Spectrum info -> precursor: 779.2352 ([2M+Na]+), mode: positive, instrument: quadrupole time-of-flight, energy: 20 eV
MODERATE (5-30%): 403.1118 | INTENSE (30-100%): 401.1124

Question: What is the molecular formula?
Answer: C16H21F3N2O3S
